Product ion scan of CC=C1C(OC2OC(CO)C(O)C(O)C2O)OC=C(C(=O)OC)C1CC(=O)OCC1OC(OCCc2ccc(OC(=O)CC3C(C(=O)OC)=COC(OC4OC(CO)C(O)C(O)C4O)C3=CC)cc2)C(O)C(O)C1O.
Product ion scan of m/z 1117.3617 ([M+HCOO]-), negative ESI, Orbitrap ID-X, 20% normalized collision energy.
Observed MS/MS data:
m/e,rel. int.
179.0549,48.9
223.0603,100.0
299.1123,99.5
385.1133,29.7
403.1224,55.7
523.1804,74.5
685.2348,67.0
